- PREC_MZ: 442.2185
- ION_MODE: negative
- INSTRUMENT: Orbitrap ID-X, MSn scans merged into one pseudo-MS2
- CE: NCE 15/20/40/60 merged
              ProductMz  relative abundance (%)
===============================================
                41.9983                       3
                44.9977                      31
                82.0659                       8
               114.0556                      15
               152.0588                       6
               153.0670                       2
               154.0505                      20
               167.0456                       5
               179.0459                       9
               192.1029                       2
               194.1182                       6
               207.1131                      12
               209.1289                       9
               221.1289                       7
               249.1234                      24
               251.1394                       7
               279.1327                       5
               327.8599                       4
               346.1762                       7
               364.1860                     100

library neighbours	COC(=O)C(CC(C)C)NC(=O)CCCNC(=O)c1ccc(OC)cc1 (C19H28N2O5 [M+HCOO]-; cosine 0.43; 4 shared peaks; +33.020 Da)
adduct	[M+HCOO]-
candidate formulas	C14H32ClN7O4 (-0.3 ppm), C22H36ClNOS (-0.8 ppm), C19H31N3O6 (-2.5 ppm), C13H29F2N9OS (+4.8 ppm); 27 CHNOPSFCl formulas within 5 ppm
formula	C19H31N3O6
class	Amino acids, peptides, and analogues
smiles	CCCNC(=O)C1OC1C(=O)NC(C(=O)N1CCCC1C(=O)OC)C(C)CC
